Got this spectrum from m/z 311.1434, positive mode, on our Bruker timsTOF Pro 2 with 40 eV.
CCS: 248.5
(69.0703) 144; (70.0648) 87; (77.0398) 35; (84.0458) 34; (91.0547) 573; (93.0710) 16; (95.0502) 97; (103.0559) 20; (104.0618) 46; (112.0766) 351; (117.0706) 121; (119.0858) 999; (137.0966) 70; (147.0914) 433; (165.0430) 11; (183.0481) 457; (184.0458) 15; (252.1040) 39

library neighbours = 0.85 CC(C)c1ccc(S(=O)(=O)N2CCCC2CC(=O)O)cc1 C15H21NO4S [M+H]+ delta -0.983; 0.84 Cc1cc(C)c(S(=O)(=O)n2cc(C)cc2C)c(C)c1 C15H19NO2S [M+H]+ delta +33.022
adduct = [M+H]+
candidate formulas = C13H27O4PS (-2.1 ppm), C15H22N2O3S (+3.3 ppm), C14H21F3O4 (-9.9 ppm); 37 CHNOPSFCl formulas within 10 ppm
formula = C15H22N2O3S
precursor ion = C15H23N2O3S+
fragments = 183.0481 C9H11O2S+; 119.0858 C9H11+; 117.0706 C9H9+; 112.0766 C6H10NO+; 95.0502 C6H7O+; 91.0547 C7H7+; 70.0648 C4H8N+; 69.0703 C5H9+
rdbe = 6
smiles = N(C1(CC(N)=O)CCC1)S(=O)(=O)c1ccc(C(C)C)cc1
